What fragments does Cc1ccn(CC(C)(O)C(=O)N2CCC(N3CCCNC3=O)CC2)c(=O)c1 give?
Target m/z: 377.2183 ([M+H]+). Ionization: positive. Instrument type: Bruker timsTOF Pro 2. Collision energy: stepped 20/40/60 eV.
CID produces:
s, >30%: 166.087, 194.083
m, 5-30%: 110.061
w, <5%: 377.221, 184.146, 92.050, 124.076
CCS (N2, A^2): 185.1
